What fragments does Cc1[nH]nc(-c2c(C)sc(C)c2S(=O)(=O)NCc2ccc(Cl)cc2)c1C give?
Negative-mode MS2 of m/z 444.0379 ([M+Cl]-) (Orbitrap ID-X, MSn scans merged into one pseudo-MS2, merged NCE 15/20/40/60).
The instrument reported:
Product m/z | 408.059 | 269.041 | 205.080 | 201.973 | 190.056 | 171.092 | 89.024 | 64.970
INTENSITY | 680 | 999 | 921 | 144 | 105 | 90 | 75 | 240
